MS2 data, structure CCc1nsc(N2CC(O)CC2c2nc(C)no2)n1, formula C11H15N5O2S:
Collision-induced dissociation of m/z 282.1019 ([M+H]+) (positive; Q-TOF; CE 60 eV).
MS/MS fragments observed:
88.022(100), 93.045(66) "C5H5N2+", 125.017(60) "C5H5N2S+", 98.007(54) "C4H4NS+", 142.044(41) "C5H8N3S+", 180.060(22) "C8H10N3S+", 67.042(19) "C4H5N+", 116.017(14), 198.072(14) "C8H12N3OS+", 170.076(13) "C7H12N3S+", 87.002(13) "C2H3N2S+", 100.010(12) "C3H4N2S+", 115.032(10) "C4H7N2S+", 92.037(8) "C5H4N2+", 84.044(7) "C4H6NO+", 71.991(7), 111.055(5) "C5H7N2O+", 154.044(5) "C6H8N3S+", 109.040(4) "C5H5N2O+", 86.006(4)
CCS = 159.1
